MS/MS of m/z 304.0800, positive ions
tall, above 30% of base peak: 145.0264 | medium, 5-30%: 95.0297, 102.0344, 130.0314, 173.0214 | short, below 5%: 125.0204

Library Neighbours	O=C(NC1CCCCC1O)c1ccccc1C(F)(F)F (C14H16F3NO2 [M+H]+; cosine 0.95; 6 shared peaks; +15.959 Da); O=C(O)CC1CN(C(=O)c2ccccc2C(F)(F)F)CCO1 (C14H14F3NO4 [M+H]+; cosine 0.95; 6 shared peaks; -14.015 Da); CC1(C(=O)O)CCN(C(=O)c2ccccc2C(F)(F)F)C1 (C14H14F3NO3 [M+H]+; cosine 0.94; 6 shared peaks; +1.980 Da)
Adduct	[M+H]+
Neutral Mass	303.0718
Formula	C13H12F3NO4
Precursor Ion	C13H13F3NO4+
Fragments	173.0214 C8H4F3O+; 145.0264 C7H4F3+
Rdbe	7
Groups	carboxylic acid; amide; benzene ring; morpholine; trifluoromethyl
Smiles	C1(C(=O)O)CN(C(=O)c2ccccc2C(F)(F)F)CCO1
Instrument	Bruker timsTOF Pro 2
Collision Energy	60 eV
